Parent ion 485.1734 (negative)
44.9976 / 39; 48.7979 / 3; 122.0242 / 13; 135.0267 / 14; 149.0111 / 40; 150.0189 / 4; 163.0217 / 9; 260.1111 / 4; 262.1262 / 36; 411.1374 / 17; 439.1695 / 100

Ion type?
[M+HCOO]-
Candidate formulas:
C21H38Cl2OS2 (+2.5 ppm), C16H32N4O6S2 (-2.6 ppm), C24H28N2O4S (-4.0 ppm); 100 CHNOPSFCl formulas within 5 ppm
What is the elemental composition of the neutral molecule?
C24H28N2O4S
Fragment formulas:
439.1695 C24H27N2O4S-, 411.1374 C22H23N2O4S-, 262.1262 C15H20NOS-, 163.0217 C9H7OS-, 150.0189 C7H4NO3-, 149.0111 C7H3NO3-, 135.0267 C8H7S-, 122.0242 C6H4NO2-
Can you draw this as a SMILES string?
CC1CCN(C(=O)c2cc3c(s2)CCC(C(=O)Nc2ccc4c(c2)OCCO4)C3)CC1
Instrument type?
Orbitrap ID-X
Collision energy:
NCE 15/20/60 merged
